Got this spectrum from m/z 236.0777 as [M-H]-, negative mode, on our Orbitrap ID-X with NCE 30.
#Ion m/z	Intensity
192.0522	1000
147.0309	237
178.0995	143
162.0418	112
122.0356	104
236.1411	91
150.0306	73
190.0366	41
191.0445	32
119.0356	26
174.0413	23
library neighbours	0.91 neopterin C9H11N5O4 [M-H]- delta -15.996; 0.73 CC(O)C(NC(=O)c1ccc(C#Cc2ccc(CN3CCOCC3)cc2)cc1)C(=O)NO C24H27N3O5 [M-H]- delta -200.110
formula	C9H11N5O3
precursor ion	C9H10N5O3-
fragments	192.0522 C7H6N5O2-, 162.0418 C6H4N5O-, 147.0309 C6H3N4O-
class	Organoheterocyclic compounds > Pteridines and derivatives > Pterins and derivatives
smiles	OC(c1cnc2[nH]c(N)nc(=O)c2n1)C(C)O
